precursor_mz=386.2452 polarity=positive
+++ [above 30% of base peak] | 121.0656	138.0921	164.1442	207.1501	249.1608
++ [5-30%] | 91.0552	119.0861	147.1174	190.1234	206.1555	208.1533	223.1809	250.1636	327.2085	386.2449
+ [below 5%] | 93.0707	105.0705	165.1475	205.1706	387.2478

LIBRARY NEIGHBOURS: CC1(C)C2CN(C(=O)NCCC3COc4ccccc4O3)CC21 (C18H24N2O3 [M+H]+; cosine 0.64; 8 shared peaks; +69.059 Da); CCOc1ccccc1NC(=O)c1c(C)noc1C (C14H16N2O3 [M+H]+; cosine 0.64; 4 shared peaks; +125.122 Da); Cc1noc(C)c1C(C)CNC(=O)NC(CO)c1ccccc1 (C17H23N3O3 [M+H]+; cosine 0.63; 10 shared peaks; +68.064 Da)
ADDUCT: [M+H]+
FORMULA: C22H31N3O3
DIAGNOSTIC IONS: 91.0552 = benzyl/tropylium
GROUPS: amide, phenol, urea, benzene ring
SMILES: CC(=O)NC1(CNC(=O)NCCc2ccc(O)cc2)C2CC3CC(C2)CC1C3
NAME: N-{2-[({[2-(4-hydroxyphenyl)ethyl]carbamoyl}amino)methyl]adamantan-2-yl}acetamide
INSTRUMENT: Bruker timsTOF Pro 2
COLLISION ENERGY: 20/40/60 eV combined
CCS: 186.5
